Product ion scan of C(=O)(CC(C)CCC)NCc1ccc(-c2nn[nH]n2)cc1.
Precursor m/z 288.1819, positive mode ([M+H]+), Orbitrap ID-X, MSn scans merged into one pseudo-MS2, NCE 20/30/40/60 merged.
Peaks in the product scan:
# 30-100%
131.0602,116.0494 [C8H6N+],89.0386 [C7H5+]
# 5-30%
260.1757,104.0494 [C7H6N+],103.0541,95.0491 [C6H7O+],51.0230 [C4H3+]
